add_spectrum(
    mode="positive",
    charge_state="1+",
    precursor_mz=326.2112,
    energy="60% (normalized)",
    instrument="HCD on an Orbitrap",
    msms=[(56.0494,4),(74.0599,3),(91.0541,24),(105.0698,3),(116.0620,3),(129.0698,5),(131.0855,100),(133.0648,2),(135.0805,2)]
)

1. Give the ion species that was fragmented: [M+H]+
2. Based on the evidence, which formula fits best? C21H27NO2
3. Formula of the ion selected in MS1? C21H28NO2+
4. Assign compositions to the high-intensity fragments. 131.0855 C10H11+, 129.0698 C10H9+, 105.0698 C8H9+, 91.0541 C7H7+, 56.0494 C3H6N+
5. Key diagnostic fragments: 91.0541 = benzyl/tropylium
6. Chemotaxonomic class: Benzenoids / Tetralins
7. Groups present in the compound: alcohol, secondary amine, benzene ring
8. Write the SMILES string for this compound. CCc1ccccc1OCC(O)CNC1CCCc2ccccc21
